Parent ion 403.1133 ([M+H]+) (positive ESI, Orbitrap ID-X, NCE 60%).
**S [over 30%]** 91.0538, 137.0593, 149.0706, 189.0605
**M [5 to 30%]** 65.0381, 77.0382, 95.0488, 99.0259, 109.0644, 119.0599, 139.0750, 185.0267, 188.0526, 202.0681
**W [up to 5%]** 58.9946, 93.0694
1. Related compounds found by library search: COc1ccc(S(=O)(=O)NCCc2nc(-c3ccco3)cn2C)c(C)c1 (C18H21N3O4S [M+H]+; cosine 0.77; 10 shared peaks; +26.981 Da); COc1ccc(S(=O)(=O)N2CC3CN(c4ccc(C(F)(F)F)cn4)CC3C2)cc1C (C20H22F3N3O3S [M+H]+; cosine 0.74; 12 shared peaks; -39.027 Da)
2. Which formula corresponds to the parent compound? C20H22N2O3S2
3. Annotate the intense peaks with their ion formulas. 202.0681 C12H12NS+; 189.0605 C11H11NS+; 188.0526 C11H10NS+; 185.0267 C8H9O3S+; 109.0644 C7H9O+; 93.0694 C7H9+; 91.0538 C7H7+; 77.0382 C6H5+
4. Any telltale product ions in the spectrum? 77.0382 = phenyl
5. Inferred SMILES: c1cccc(-c2nc(C)c(CCNS(=O)(=O)c3ccc(OC)c(C)c3)s2)c1
